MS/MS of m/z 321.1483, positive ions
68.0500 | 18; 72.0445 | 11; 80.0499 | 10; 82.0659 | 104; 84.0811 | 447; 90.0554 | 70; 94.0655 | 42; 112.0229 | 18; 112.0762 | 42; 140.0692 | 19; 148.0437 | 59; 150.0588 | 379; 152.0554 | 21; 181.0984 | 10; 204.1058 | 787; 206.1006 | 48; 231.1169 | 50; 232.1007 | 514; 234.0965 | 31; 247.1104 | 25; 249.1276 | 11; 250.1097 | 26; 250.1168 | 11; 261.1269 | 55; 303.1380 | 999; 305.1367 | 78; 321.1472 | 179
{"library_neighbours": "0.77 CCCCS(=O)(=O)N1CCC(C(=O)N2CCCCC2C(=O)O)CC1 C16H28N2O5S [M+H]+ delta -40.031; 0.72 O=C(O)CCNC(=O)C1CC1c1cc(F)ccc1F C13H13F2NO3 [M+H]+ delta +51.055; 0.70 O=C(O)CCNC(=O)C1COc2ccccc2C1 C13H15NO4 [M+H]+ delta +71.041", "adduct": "[M+H]+", "candidate_formulas": "C13H24N2O5S (+1.3 ppm), C13H22ClFN4O2 (-1.6 ppm), C13H21FN2O6 (+8.3 ppm); 44 CHNOPSFCl formulas within 10 ppm", "formula": "C13H24N2O5S", "precursor_ion": "C13H25N2O5S+", "diagnostic_ions": "84.0811 = tetrahydropyridinium (piperidine type)", "smiles": "CCCCS(=O)(=O)N1CCC(C(=O)NCCC(=O)O)CC1", "instrument": "Bruker timsTOF Pro 2", "collision_energy": "20/40/60 eV combined", "ccs": "169.1"}
